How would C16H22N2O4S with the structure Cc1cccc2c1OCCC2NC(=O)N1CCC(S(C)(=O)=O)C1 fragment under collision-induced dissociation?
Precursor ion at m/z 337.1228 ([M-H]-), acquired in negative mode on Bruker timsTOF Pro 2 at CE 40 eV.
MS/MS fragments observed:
W [0-5%]	148.046 134.060
M [5-30%]	132.045 63.963
S [30-100%]	162.092 107.050 78.986
Collision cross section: 179.9
